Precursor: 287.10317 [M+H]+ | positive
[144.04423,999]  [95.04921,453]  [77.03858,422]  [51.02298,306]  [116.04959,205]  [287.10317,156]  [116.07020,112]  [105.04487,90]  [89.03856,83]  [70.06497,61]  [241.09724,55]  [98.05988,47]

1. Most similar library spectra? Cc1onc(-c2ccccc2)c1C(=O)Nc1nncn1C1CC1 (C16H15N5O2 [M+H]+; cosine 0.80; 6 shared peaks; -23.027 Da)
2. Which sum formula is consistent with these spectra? C15H14N2O4
3. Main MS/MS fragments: 144.04423 C9H6NO+, 77.03858 C6H5+, 51.02298 C4H3+
4. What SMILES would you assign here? O=C(O)C1CCN(C(=O)c2cc(-c3ccccc3)no2)C1
5. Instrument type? Orbitrap ID-X, MSn scans merged into one pseudo-MS2
6. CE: stepped or merged NCE 20/30/40/60
